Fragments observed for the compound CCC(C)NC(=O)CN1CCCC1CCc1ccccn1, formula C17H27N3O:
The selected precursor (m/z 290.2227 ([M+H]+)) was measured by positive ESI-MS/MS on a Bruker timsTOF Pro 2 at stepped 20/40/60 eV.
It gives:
{93.058 <12> [C6H7N+] / 96.081 <8> [C6H10N+] / 106.066 <5> [C7H8N+] / 110.097 <7> [C7H12N+] / 117.058 <8> [C8H7N+] / 118.066 <9> [C8H8N+] / 120.081 <5> [C8H10N+] / 130.066 <7> [C9H8N+] / 131.073 <5> [C9H9N+] / 160.113 <17> [C11H14N+] / 189.139 <44> [C12H17N2+] / 290.224 <100> [C17H28N3O+]}
